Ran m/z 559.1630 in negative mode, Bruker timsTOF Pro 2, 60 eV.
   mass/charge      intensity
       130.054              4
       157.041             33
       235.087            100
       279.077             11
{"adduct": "[2M-H]-", "formula": "C16H12N2O3", "fragments": "279.077 C16H11N2O3-, 235.087 C15H11N2O-, 157.041 C9H5N2O-, 130.054 C8H6N2-", "smiles": "O=C(O)c1cccc(C(=O)Nc2ccc3[nH]ccc3c2)c1", "name": "3-[(1H-indol-5-yl)carbamoyl]benzoic acid"}
